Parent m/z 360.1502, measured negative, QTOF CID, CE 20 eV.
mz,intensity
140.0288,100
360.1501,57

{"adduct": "[M-H]-", "candidate_formulas": "C17H23N5O2S (+0.6 ppm), C16H27NO6S (+4.3 ppm), C10H23F3N7O2P (-7.8 ppm); 66 CHNOPSFCl formulas within 10 ppm", "formula": "C17H23N5O2S", "groups": "methoxy, tertiary amine, urea, benzene ring", "smiles": "COc1ccc(C(CNC(=O)Nc2nnc(C3CC3)s2)N(C)C)cc1", "name": "3-(5-cyclopropyl-1,3,4-thiadiazol-2-yl)-1-[2-(dimethylamino)-2-(4-methoxyphenyl)ethyl]urea"}
